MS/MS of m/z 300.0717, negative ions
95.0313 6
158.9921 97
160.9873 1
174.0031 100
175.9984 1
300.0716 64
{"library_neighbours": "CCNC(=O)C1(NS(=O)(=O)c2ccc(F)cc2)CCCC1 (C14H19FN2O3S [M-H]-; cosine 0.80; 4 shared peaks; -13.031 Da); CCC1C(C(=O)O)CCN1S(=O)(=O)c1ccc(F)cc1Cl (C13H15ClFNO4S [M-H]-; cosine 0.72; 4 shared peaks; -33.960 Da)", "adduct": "[M-H]-", "neutral_mass": "301.0784", "formula": "C13H16FNO4S", "groups": "carboxylic acid; sulfonamide; benzene ring; aryl fluoride", "smiles": "O=C(O)C1(NS(=O)(=O)c2cccc(F)c2)CCCCC1", "name": "1-(3-fluorobenzenesulfonamido)cyclohexane-1-carboxylic acid", "instrument": "Bruker timsTOF Pro 2", "collision_energy": "20 eV", "ccs": "163.7"}
